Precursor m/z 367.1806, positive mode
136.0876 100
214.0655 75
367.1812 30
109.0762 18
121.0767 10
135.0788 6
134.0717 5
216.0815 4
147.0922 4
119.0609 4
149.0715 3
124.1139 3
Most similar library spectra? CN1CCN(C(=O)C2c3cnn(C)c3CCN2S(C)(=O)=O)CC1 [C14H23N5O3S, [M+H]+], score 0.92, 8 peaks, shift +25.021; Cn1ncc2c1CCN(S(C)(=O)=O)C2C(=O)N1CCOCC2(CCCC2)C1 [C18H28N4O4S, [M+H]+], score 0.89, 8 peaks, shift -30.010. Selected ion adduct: [M+H]+. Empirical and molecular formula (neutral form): C17H26N4O3S. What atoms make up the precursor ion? C17H27N4O3S+. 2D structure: C1CC1CC1(CNC(=O)C2c3cnn(C)c3CCN2S(C)(=O)=O)CC1. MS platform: Bruker timsTOF Pro 2. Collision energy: 40 eV. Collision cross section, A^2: 190.7.
